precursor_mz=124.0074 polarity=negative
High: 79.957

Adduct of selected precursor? [M-H]-. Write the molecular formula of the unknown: C2H7NO3S. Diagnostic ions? 79.957 = SO3 radical anion. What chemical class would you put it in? Organosulfonic acids and derivatives. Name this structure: taurine. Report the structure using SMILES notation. NCCS(=O)(=O)O. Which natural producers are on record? Homo sapiens, Artemisia herba-alba, Mus musculus, Escherichia coli and 6 more. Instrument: Orbitrap ID-X. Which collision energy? NCE 60%.
